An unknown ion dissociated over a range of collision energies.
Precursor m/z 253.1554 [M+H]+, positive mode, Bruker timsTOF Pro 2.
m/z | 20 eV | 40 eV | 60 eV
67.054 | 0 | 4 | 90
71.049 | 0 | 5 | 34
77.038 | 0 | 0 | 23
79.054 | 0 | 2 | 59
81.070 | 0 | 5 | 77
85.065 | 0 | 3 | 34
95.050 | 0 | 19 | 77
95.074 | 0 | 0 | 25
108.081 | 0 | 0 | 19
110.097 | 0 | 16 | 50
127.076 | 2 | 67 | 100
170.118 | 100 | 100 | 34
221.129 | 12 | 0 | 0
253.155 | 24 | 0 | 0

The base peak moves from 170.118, C9H16NO2+, at the lowest energy to 127.076, C7H11O2+, at the highest.
1. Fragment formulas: 221.129 C12H17N2O2+; 170.118 C9H16NO2+; 127.076 C7H11O2+; 110.097 C7H12N+; 108.081 C7H10N+; 95.074 C6H9N+; 95.050 C6H7O+; 85.065 C5H9O+
2. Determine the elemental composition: C13H20N2O3
3. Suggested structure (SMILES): COC(=O)C1CCN(Cc2ncc(C)o2)CC1C
4. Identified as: methyl 3-methyl-1-[(5-methyl-1,3-oxazol-2-yl)methyl]piperidine-4-carboxylate
